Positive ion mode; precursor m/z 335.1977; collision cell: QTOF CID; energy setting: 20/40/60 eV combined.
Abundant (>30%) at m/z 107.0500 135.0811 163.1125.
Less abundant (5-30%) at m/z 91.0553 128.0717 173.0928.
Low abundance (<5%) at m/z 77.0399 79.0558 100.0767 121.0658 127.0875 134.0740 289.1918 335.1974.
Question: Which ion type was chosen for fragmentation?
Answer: [M+H]+
Question: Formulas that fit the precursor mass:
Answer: C11H26N8O2S (+1.4 ppm), C17H31ClO4 (-2.0 ppm), C18H32ClFS (+2.1 ppm), C18H26N2O4 (+3.5 ppm); 29 CHNOPSFCl formulas within 10 ppm
Question: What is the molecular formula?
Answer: C18H26N2O4
Question: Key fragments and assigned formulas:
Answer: 163.1125 C11H15O+, 135.0811 C9H11O+, 128.0717 C6H10NO2+, 107.0500 C7H7O+, 91.0553 C7H7+
Question: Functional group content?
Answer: carboxylic acid; amide; tertiary amine; benzene ring; pyrrolidine
Question: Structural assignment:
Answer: CCOc1ccccc1C(CC)NC(=O)CN1CCCC1C(=O)O
